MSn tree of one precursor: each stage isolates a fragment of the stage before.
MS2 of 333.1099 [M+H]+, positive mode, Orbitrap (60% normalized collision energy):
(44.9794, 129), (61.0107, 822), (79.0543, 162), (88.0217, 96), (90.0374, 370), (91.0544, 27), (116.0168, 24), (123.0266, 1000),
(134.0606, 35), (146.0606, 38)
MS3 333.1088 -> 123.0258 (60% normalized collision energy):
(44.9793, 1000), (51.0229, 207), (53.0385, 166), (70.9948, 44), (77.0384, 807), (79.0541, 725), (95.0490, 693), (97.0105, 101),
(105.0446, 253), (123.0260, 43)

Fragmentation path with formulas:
C17H21N2OS2+ -(C10H14N2OS)-> C7H7S+
Write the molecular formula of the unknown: C17H20N2OS2. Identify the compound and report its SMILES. Cc1ccccc1NC(=O)N1CCSC(c2cccs2)CC1.
